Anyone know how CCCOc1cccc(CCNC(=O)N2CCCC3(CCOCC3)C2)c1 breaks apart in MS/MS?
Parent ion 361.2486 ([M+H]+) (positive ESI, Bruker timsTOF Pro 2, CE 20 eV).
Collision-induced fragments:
361.2493 999 C21H33N2O3+
182.1179 760 C10H16NO2+
156.1386 153 C9H18NO+
152.1075 62 C9H14NO+
110.0971 51 C7H12N+
164.1075 37 C10H14NO+
154.1229 31 C9H16NO+
138.0917 23 C8H12NO+
Ion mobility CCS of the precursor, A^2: 188.3
